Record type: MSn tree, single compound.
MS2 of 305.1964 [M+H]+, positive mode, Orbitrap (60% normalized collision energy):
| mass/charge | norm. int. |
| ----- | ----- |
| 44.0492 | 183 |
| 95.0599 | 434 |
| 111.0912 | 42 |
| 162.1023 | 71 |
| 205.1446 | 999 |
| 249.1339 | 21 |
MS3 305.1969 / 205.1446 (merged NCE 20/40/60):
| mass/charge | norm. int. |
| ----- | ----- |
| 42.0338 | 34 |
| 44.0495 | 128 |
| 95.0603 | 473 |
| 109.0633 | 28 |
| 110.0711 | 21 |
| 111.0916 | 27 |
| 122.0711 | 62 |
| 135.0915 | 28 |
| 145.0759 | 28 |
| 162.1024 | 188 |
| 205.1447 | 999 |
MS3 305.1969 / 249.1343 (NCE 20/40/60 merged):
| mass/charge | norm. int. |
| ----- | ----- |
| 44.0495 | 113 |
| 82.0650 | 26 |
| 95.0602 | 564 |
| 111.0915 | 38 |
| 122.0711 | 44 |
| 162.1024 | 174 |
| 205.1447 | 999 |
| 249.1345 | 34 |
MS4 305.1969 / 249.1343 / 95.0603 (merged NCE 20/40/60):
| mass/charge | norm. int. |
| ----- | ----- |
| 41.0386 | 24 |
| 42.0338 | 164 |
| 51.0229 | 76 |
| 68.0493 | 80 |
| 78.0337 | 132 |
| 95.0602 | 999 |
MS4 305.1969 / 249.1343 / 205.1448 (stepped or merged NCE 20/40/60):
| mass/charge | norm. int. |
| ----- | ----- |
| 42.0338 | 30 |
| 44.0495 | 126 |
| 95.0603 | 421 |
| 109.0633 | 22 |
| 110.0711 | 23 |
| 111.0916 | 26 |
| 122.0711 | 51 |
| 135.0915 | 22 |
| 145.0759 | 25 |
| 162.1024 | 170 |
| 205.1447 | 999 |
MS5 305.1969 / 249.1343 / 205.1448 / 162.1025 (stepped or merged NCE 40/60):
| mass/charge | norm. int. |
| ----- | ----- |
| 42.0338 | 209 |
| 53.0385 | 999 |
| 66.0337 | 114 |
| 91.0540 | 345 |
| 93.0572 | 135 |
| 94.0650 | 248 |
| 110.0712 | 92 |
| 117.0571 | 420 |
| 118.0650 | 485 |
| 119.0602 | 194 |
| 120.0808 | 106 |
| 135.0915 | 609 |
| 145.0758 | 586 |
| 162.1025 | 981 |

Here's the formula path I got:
C16H25N4O2+, minus C5H8O2 gives C11H17N4+
C16H25N4O2+, minus C4H8 gives C12H17N4O2+, minus C7H10N2O2 gives C5H7N2+
C16H25N4O2+, minus C4H8 gives C12H17N4O2+, minus CO2 gives C11H17N4+, minus C2H5N gives C9H12N3+
formula: C16H24N4O2
smiles: Cc1cc(N2CC3CN(C(=O)OC(C)(C)C)CC3C2)ncn1
